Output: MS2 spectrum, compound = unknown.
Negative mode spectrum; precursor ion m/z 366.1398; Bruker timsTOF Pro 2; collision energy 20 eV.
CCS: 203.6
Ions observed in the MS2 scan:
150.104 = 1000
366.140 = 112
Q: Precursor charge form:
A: [M-H]-
Q: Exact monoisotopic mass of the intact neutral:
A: 367.1467
Q: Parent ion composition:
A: C19H20N5OS-
Q: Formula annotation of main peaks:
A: 150.104 C8H12N3-
Q: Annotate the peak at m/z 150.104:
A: C8H12N3-
Q: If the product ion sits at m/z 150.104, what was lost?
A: C11H8N2OS
Q: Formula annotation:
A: C19H21N5OS
Q: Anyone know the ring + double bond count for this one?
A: 12
Q: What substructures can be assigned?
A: urea; benzene ring; piperidine; pyrazole; thiazole
Q: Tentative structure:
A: O=C(NCc1csc(-c2ccccc2)n1)N1CCCCC1c1cc[nH]n1
Q: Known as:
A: N-[(2-phenyl-1,3-thiazol-4-yl)methyl]-2-(1H-pyrazol-3-yl)piperidine-1-carboxamide
